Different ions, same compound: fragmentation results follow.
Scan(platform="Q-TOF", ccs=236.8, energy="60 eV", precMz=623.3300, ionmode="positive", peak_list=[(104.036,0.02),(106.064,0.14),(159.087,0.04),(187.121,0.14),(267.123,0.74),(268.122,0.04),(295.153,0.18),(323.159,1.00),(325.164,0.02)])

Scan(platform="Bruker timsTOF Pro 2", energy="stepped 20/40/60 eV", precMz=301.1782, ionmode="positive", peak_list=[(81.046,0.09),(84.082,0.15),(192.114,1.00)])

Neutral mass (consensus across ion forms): 300.1704 from 623.3300 as [2M+Na]+; 300.1709 from 301.1782 as [M+H]+
{"formula": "C15H20N6O", "fragments": "from the [M+H]+ precursor, 192.114 C10H14N3O+, 84.082 C5H10N+, 81.046 C4H5N2+", "smiles": "C1CCN(C(=O)Cc2ccn[nH]2)C1Cn1cc(C2CC2)nn1", "name": "1-[(2S)-2-[(4-cyclopropyl-1H-1,2,3-triazol-1-yl)methyl]pyrrolidin-1-yl]-2-(1H-pyrazol-5-yl)ethan-1-one"}
